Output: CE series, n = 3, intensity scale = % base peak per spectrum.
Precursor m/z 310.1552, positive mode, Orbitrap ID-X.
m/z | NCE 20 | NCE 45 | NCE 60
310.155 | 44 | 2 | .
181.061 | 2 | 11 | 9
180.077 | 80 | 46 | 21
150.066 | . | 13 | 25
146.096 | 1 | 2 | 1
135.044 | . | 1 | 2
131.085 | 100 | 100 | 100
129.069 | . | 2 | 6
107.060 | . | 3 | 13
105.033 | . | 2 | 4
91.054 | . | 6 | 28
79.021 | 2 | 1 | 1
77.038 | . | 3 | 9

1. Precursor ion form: [M+H]+
2. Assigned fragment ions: 180.077 C8H10N3O2+; 150.066 C7H8N3O+; 131.085 C10H11+; 107.060 C6H7N2+; 91.054 C7H7+
3. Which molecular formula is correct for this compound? C18H19N3O2
4. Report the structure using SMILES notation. O=C(NC1CCCc2ccccc21)c1cc2c(nn1)CCOC2
